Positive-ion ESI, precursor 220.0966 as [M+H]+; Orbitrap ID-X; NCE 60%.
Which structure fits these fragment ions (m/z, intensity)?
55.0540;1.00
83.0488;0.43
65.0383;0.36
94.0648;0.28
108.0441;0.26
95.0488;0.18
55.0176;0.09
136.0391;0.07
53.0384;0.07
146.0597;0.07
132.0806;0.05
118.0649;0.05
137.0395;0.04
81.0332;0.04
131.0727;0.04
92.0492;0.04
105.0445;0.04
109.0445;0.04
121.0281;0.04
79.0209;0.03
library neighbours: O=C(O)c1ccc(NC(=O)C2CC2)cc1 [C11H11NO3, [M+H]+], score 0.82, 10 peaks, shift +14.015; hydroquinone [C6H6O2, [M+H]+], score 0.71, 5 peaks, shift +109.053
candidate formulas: C10H15F2NS (0.0 ppm), C12H13NO3 (-1.0 ppm), C7H14ClN5O (+2.9 ppm); 5 CHNOPSFCl formulas within 5 ppm
formula: C12H13NO3
precursor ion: C12H14NO3+
smiles: O=C(Nc1ccc(C(=O)O)cc1)C1CC1C
